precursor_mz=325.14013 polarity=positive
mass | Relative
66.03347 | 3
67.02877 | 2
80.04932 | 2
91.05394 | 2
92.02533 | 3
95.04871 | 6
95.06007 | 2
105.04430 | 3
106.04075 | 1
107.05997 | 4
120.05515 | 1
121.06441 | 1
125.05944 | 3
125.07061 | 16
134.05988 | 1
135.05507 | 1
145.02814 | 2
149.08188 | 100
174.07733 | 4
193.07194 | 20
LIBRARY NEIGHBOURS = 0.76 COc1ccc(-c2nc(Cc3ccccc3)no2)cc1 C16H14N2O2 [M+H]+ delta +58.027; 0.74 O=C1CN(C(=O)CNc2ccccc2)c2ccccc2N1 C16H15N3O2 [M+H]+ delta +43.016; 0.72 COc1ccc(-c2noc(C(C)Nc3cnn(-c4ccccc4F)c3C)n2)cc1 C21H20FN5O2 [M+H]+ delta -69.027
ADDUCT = [M+H]+
CANDIDATE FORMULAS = C12H21FN2O7 (-1.3 ppm), C16H16N6O2 (-1.9 ppm), C24H17F (+4.4 ppm), C10H21ClN6O4 (+4.9 ppm), C16H18F6 (+4.9 ppm); 27 CHNOPSFCl formulas within 5 ppm
FORMULA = C16H16N6O2
FRAGMENTS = 174.07733 C8H8N5+, 149.08188 C7H9N4+, 107.05997 C6H7N2+, 95.04871 C6H7O+
GROUPS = amide, methoxy, benzene ring, pyrimidine
SMILES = COc1cccc(C=NNC(=O)c2nc3nc(C)cc(C)n3n2)c1
INSTRUMENT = Orbitrap ID-X
COLLISION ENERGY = NCE 60%
